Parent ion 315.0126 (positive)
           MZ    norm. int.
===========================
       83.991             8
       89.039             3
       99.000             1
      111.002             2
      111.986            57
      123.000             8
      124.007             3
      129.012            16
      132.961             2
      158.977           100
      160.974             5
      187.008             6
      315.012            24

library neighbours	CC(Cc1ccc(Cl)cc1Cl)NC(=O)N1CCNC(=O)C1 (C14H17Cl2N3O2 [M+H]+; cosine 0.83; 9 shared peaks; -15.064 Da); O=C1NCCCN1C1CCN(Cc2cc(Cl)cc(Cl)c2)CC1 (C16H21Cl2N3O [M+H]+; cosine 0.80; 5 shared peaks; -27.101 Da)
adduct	[M+H]+
formula	C13H12Cl2N2OS
precursor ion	C13H13Cl2N2OS+
fragments	187.008 C9H9Cl2+, 158.977 C7H5Cl2+, 129.012 C4H5N2OS+, 124.007 C7H5Cl+, 123.000 C7H4Cl+, 111.986 C4H2NOS+, 83.991 C3H2NS+
groups	amide; benzene ring; thiazole; aryl chloride
smiles	CC(CNC(=O)c1cscn1)c1c(Cl)cccc1Cl
instrument	Bruker timsTOF Pro 2
collision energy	20/40/60 eV combined
ccs	162.7
